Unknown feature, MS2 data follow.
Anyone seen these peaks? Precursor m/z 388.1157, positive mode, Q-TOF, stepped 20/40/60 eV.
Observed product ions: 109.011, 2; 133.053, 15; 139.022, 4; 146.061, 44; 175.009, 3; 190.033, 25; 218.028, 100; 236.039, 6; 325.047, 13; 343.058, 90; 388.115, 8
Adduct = [M+H]+
Neutral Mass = 387.1075
Formula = C19H21N3O2S2
Groups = amide; methoxy; tertiary amine; benzene ring; thiophene; thiazole
Smiles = COc1ccc(-c2nc(C(=O)NCC(c3ccsc3)N(C)C)cs2)cc1
